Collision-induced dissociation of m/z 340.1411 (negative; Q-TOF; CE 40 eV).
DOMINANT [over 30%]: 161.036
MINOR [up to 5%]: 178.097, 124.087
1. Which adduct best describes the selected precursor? [M-H]-
2. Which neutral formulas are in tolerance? C15H21F2N5S (-0.6 ppm), C17H19N5O3 (-1.2 ppm), C10H25ClN7O2P (-3.5 ppm), C17H24FNO3S (+6.7 ppm); 44 CHNOPSFCl formulas within 10 ppm
3. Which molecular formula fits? C17H19N5O3
4. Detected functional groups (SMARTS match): amide; benzene ring; pyrazole; pyrimidine
5. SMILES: CCCc1cc(NC(=O)CCn2c(=O)[nH]c(=O)c3ccccc32)n[nH]1
